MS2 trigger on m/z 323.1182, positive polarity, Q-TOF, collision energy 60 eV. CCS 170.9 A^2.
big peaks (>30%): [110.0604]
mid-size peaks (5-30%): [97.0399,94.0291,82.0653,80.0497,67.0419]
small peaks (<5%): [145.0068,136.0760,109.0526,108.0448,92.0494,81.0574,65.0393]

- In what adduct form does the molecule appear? [M+H]+
- Which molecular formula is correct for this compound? C14H18N4O3S
- What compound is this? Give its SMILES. Cc1ccc(OC2CCN(S(=O)(=O)c3ccnn3C)C2)cn1
